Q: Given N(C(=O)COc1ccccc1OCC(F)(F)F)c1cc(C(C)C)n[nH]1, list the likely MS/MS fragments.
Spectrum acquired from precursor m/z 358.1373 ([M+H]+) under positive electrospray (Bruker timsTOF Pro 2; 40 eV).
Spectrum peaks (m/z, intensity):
mz: [96.056,110.071,122.036,122.072,123.079,124.051,125.095,138.103,152.083,166.098,185.042,205.047,230.106,256.108]
relInt: [9,26,10,2,7,10,100,25,2,13,3,7,3,4]
assignment: ["C4H6N3+","C5H8N3+",null,null,"C8H11O+","C5H6N3O+",null,"C7H12N3+",null,null,null,"C9H8F3O2+",null,"C14H14N3O2+"]
CCS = 178.9
